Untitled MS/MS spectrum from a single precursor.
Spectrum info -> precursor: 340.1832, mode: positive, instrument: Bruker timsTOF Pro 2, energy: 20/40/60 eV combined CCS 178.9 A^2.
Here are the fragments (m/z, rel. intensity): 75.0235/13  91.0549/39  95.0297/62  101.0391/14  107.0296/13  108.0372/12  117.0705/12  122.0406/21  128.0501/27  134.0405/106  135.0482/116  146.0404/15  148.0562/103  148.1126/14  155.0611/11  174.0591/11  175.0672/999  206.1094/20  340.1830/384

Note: [M+H]+ assumed; M = 340.1832 - 1.0073 = 339.1759 Da.
Taking C20H22FN3O from the 30 candidates at 10 ppm (+3.6 ppm error, RDBE 11).
The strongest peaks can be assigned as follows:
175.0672 C10H8FN2+, loss of C10H15NO
95.0297 C6H4F+, loss of C14H19N3O
Cleaved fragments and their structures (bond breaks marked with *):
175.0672 *Cc1ccn(-c2cccc(F)c2)n1
95.0297 *c1cccc(F)c1
We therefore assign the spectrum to c1ccccc1CC(CO)N(C)Cc1ccn(-c2cccc(F)c2)n1, a compound of formula C20H22FN3O.
